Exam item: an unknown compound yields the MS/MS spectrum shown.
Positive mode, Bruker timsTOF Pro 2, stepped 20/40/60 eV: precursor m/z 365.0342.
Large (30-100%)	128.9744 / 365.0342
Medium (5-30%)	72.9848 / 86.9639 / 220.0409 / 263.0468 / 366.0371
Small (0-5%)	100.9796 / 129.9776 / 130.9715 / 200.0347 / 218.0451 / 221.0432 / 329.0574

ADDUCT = [M+H]+
FORMULA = C14H12ClF3N2O2S
GROUPS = amide; piperidine; furan; thiazole; trifluoromethyl; aryl chloride
SMILES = O=C(c1ccoc1Cl)N1CCCC(c2nc(C(F)(F)F)cs2)C1
NAME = 1-(2-chlorofuran-3-carbonyl)-3-[4-(trifluoromethyl)-1,3-thiazol-2-yl]piperidine
